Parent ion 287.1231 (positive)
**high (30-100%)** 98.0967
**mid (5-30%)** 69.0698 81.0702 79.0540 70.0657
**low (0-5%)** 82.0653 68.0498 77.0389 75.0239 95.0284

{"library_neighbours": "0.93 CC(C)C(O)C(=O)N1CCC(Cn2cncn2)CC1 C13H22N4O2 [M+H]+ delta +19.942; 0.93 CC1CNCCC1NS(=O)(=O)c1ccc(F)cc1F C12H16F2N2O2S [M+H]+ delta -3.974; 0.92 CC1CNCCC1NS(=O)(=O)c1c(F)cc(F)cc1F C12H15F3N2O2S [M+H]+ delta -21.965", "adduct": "[M+H]+", "candidate_formulas": "C11H13F3N6 (+1.6 ppm), C13H19FN2O2S (+2.4 ppm), C10H18ClF3N4 (-4.8 ppm), C10H17F3N2O4 (+6.2 ppm), C14H20FO3P (+8.4 ppm); 30 CHNOPSFCl formulas within 10 ppm", "formula": "C13H19FN2O2S", "smiles": "CN(C1CCCNCC1)S(=O)(=O)c1cccc(F)c1", "instrument": "Bruker timsTOF Pro 2", "collision_energy": "60 eV", "ccs": "161.8"}
